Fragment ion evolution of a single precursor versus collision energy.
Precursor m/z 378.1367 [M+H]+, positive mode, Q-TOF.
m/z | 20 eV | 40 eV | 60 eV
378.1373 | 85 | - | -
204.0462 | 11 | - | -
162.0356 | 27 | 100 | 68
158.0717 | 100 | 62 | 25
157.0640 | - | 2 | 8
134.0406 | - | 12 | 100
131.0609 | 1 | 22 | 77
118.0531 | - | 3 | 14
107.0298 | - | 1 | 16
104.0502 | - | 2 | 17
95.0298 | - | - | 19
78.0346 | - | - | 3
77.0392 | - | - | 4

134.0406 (C8H5FN+) becomes the base peak at high energy, while 158.0717 (C9H8N3+) holds that role at low energy.
Assigned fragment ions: 204.0462 C11H7FNO2+; 162.0356 C9H5FNO+; 158.0717 C9H8N3+; 134.0406 C8H5FN+; 95.0298 C6H4F+
Write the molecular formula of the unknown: C20H16FN5O2
Structure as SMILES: Cc1onc(-c2ccc(F)cc2)c1C(=O)NCc1cccnc1-n1cccn1
